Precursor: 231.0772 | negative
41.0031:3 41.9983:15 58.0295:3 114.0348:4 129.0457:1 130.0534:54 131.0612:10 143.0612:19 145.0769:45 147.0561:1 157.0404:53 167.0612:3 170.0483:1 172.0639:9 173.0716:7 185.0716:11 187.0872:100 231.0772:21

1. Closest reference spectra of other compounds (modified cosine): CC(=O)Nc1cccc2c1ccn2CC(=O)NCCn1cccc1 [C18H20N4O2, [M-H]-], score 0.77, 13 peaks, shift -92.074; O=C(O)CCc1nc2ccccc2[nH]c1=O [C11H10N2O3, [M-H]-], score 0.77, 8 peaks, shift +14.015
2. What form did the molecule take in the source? [M-H]-
3. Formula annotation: C12H12N2O3
4. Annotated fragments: 187.0872 C11H11N2O-; 157.0404 C9H5N2O-; 145.0769 C9H9N2-; 143.0612 C9H7N2-; 130.0534 C8H6N2-
5. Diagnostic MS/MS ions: 41.9983 = cyanate
6. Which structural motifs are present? carboxylic acid; amide; benzene ring; indole
7. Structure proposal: CC(=O)Nc1cccc2c1ccn2CC(=O)O
8. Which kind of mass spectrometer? Orbitrap ID-X, MSn scans merged into one pseudo-MS2
9. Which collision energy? stepped or merged NCE 15/20/40/60
